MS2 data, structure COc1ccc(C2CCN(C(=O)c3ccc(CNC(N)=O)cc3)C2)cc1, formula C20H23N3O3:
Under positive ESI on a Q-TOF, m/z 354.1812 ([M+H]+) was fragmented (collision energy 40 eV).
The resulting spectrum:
S (> 30 %) | 160.0398 [C9H6NO2+], 177.0665 [C9H9N2O2+], 91.0546 [C7H7+], 266.1546 [C18H20NO+], 146.0607 [C9H8NO+]
M (5–30 %) | 132.0456 [C8H6NO+], 118.0419, 121.0652 [C8H9O+], 161.0968 [C11H13O+], 119.0495 [C8H7O+], 176.1077 [C11H14NO+], 294.1494 [C19H20NO2+]
